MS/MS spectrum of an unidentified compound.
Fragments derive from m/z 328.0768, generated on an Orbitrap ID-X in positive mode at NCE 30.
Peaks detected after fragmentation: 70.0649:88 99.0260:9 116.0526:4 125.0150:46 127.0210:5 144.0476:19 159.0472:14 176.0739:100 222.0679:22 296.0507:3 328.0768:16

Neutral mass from [M+H]+: 328.0768 - 1.0073 = 327.0695 Da.
Accurate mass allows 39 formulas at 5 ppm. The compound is C15H18ClNO3S (-0.2 ppm, 7 rings plus double bonds).
Top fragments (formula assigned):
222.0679 C12H13ClNO+, loss of C3H6O2S
176.0739 C7H14NO2S+, loss of C8H5ClO
144.0476 C6H10NOS+, loss of C9H9ClO2
125.0150 C7H6Cl+, loss of C8H13NO3S; chlorobenzyl
70.0649 C4H8N+, loss of C11H11ClO3S; pyrrolinium (proline/pyrrolidine immonium)
Solution: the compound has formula C15H18ClNO3S and SMILES COC(=O)CSC1CCN(C(=O)Cc2ccccc2Cl)C1.
